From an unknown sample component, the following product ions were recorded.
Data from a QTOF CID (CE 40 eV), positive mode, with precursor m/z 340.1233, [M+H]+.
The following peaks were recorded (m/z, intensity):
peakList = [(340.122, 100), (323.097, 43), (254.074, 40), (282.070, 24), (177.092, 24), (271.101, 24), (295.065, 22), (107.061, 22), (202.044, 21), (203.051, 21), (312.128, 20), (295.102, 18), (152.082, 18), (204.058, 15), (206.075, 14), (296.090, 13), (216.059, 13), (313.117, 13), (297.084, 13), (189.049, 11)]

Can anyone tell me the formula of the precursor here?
C17H18N5OS+
What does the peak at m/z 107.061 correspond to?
C6H7N2+
Formula:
C17H17N5OS
What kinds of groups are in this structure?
phenol, aniline nitrogen, thiophene, pyrimidine
Elucidated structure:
Cc1nc(O)c2c(n1)CN(c1ncnc3sc4c(c13)CCCC4)C2
